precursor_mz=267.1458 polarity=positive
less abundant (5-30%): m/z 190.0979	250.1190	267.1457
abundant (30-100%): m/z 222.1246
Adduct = [M+H]+
Neutral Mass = 266.1379
Candidate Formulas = C9H19FN4O4 (-1.9 ppm), C12H18N4O3 (+2.4 ppm), C10H20F2N4S (+3.2 ppm), C11H23ClN2O3 (-4.5 ppm), C12H18F4N2 (-7.8 ppm); 11 CHNOPSFCl formulas within 10 ppm
Formula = C12H18N4O3
Fragments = 250.1190 C12H16N3O3+, 222.1246 C11H16N3O2+, 190.0979 C10H12N3O+
Name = (2S,4S)-4-methoxy-1-(4-methoxy-6-methylpyrimidin-2-yl)pyrrolidine-2-carboxamide
Smiles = COc1cc(C)nc(N2CC(OC)CC2C(N)=O)n1
Instrument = Bruker timsTOF Pro 2
Collision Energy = 20 eV
